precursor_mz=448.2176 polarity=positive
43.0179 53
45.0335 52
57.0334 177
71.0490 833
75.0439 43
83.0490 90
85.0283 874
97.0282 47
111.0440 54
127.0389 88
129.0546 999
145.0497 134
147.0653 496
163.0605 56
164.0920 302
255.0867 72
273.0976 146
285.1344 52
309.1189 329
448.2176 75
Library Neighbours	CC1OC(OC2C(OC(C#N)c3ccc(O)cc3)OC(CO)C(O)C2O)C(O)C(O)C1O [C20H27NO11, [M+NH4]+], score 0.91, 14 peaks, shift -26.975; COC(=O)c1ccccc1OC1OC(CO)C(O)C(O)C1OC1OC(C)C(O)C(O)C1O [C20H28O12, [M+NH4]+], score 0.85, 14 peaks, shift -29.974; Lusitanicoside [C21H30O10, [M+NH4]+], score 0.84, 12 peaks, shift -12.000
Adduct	[M+NH4]+
Candidate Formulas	C20H30O10 (-0.3 ppm), C21H29ClF2N2O3 (+0.7 ppm), C24H31ClN2OS (-1.8 ppm), C13H30N6O8S (-1.9 ppm), C15H29F6N2O3P (+4.1 ppm); 75 CHNOPSFCl formulas within 5 ppm
Formula	C20H30O10
Fragments	129.0546 C6H9O3+; 85.0283 C4H5O2+; 71.0490 C4H7O+
Np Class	Shikimates and Phenylpropanoids / Phenylethanoids (C6-C2)
Smiles	CC1OC(OCC2OC(OCCc3ccccc3)C(O)C(O)C2O)C(O)C(O)C1O
Name	2-Phenylethyl D-rutinoside
Reported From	Atractylodes lancea, Atractylodes japonica
Instrument	Orbitrap ID-X, MSn scans merged into one pseudo-MS2
Collision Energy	NCE 15/20/40/60 merged
